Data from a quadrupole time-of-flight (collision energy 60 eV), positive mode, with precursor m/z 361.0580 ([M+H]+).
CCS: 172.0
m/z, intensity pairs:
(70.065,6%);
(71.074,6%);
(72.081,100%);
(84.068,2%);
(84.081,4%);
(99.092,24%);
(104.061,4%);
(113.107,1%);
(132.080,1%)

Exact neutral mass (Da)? 360.0507
Ion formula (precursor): C14H22BrN2O2S+
Main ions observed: 104.061 C8H8+; 99.092 C5H11N2+; 72.081 C4H10N+; 71.074 C4H9N+; 70.065 C4H8N+
What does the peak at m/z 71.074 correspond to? C4H9N+
Which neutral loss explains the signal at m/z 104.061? C6H14BrN2O2S
What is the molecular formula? C14H21BrN2O2S
Rings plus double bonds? 5
Groups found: tertiary amine; sulfonamide; benzene ring; piperazine; aryl bromide
Any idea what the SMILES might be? Cc1cc(Br)c(S(=O)(=O)N2CCN(CC)CC2)cc1C
